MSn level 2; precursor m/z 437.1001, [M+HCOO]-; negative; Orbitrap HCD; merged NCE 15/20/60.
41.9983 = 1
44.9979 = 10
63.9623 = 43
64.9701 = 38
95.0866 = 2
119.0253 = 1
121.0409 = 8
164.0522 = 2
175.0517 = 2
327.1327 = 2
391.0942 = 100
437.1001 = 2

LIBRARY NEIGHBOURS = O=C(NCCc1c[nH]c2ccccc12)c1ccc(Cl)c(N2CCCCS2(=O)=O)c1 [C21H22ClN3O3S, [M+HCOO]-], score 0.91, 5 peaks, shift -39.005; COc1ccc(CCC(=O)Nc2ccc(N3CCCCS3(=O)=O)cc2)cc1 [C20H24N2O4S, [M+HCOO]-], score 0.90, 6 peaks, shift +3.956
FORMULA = C16H19F3N2O4S
PRECURSOR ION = C17H20F3N2O6S-
FRAGMENTS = 391.0942 C16H18F3N2O4S-, 64.9701 HO2S-, 63.9623 O2S-
NEUTRAL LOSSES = CH2O2 (formic acid from the adduct) to 391.0942
SMILES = S1(=O)(=O)CCC2(CC1)CC2C(=O)NCc1ccc(OCC(F)(F)F)nc1
